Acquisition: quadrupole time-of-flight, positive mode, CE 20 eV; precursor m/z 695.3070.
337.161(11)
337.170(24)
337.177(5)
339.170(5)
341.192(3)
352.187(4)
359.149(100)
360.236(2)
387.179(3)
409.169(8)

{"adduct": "[2M+Na]+", "neutral_mass": "336.1586", "formula": "C19H20N4O2", "precursor_ion": "C38H40N8NaO4+", "fragments": "359.149 C19H20N4NaO2+"}
